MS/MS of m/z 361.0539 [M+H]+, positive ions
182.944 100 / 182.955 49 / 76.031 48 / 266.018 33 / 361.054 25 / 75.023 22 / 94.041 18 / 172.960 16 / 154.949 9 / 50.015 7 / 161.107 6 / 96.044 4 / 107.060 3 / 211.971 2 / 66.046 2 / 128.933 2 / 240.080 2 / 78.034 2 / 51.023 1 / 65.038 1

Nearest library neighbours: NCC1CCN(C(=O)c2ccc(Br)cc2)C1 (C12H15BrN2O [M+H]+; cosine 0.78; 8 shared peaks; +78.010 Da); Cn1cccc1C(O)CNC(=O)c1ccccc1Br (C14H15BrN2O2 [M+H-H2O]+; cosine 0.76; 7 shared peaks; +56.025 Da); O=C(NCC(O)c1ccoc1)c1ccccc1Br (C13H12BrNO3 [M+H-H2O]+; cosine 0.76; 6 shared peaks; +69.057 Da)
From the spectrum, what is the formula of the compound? C17H17BrN2O2
Give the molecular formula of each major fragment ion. 266.018 C12H13BrNO+, 182.944 C7H4BrO+, 94.041 C6H6O+, 76.031 C6H4+, 75.023 C6H3+
Putative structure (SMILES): c1(Br)ccccc1C(=O)N1CCC(COc2ccccn2)C1
MS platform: Orbitrap ID-X, MSn scans merged into one pseudo-MS2
CE: stepped or merged NCE 20/30/40/60
